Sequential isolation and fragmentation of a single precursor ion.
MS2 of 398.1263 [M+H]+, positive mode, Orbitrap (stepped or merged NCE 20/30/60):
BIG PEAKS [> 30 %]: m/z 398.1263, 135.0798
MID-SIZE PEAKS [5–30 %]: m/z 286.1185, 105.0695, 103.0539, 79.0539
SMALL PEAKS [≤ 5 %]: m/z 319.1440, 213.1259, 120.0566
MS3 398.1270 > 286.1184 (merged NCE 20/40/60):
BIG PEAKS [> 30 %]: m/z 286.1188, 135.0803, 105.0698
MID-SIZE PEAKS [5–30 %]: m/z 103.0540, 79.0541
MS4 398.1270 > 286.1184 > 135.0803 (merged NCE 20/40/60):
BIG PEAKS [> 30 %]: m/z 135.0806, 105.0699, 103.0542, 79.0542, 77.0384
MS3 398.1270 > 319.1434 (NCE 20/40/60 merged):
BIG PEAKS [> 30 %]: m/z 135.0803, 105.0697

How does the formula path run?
C21H21ClN3O3+ -(C6H5Cl)-> C15H16N3O3+ -(C6H5N3O2)-> C9H11O+
C21H21ClN3O3+ -(CH2ClNO)-> C20H19N2O2+
Suggest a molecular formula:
C21H20ClN3O3
Elucidated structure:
COc1ccc(CCN2CC3=C(C2=O)C(c2ccccc2Cl)NC(=O)N3)cc1
